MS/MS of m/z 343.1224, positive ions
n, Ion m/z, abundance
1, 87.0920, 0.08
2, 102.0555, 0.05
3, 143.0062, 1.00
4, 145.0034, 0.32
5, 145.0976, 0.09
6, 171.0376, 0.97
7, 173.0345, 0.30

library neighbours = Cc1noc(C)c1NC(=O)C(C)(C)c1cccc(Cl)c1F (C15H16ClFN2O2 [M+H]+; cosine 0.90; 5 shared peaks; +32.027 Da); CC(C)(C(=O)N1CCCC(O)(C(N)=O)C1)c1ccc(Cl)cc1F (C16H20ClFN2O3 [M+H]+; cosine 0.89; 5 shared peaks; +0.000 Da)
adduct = [M+H]+
formula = C16H20ClFN2O3
precursor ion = C16H21ClFN2O3+
rdbe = 7
smiles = CC(C)(C(=O)N1CCN(C(=O)CO)CC1)c1ccc(Cl)cc1F
name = 2-(4-chloro-2-fluorophenyl)-1-[4-(2-hydroxyacetyl)piperazin-1-yl]-2-methylpropan-1-one
instrument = Bruker timsTOF Pro 2
collision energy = 40 eV
ccs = 179.0
